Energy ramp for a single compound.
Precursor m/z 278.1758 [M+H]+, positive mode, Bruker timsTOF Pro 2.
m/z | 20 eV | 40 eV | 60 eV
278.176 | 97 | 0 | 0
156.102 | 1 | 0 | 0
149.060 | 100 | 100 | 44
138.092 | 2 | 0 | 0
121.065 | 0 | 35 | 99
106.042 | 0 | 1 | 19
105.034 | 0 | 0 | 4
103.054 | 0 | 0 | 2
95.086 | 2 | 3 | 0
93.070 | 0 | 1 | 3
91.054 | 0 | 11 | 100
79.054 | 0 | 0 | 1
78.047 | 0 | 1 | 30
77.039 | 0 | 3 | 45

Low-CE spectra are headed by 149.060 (C9H9O2+); high-CE spectra are headed by 91.054 (C7H7+).
- Suggest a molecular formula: C16H23NO3
- Annotation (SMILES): COc1ccc(C(=O)N2CCC(CO)CC2C)c(C)c1
